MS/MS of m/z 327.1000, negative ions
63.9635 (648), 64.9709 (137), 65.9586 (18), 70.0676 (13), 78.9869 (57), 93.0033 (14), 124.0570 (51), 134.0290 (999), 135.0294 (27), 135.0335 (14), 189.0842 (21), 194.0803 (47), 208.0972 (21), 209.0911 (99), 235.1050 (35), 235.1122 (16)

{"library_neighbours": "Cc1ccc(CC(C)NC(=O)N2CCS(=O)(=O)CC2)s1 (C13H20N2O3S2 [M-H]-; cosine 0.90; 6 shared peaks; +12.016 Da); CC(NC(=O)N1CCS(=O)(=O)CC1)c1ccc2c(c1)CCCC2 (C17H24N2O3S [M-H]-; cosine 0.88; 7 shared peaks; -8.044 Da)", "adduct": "[M-H]-", "formula": "C12H19F3N2O3S", "fragments": "235.1050 C10H14F3N2O-; 209.0911 C8H12F3N2O-; 194.0803 C8H11F3NO-; 134.0290 C4H8NO2S-; 124.0570 C7H7FN-; 78.9869 CH3O2S-; 64.9709 HO2S-; 63.9635 O2S-", "smiles": "O=C(NC1CCCC(C(F)(F)F)C1)N1CCS(=O)(=O)CC1", "name": "1,1-dioxo-N-[3-(trifluoromethyl)cyclohexyl]-1lambda6-thiomorpholine-4-carboxamide", "instrument": "Bruker timsTOF Pro 2", "collision_energy": "40 eV", "ccs": "170.9"}
